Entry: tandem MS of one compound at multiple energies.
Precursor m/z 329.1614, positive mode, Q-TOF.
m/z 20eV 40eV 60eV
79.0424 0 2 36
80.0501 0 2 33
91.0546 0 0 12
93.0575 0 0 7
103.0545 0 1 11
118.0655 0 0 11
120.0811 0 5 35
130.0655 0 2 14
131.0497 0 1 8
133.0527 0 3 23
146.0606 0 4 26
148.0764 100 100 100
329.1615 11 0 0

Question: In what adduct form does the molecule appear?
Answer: [M+H]+
Question: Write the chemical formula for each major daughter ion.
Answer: 148.0764 C9H10NO+; 146.0606 C9H8NO+; 130.0655 C9H8N+; 120.0811 C8H10N+; 118.0655 C8H8N+; 103.0545 C8H7+; 80.0501 C5H6N+; 79.0424 C5H5N+
Question: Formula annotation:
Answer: C17H20N4O3
Question: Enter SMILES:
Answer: Cc1noc(C2CC2)c1NC(=O)NC1CCOC1c1ccncc1
